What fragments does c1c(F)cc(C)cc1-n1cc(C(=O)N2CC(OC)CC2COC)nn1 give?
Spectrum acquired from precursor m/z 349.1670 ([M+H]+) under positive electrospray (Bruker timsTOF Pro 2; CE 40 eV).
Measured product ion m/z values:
(114.092,26) (136.056,46)
(137.064,45) (148.056,26)
(162.072,32) (165.059,30)
(176.051,87) (178.067,100)
Collision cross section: 185.4
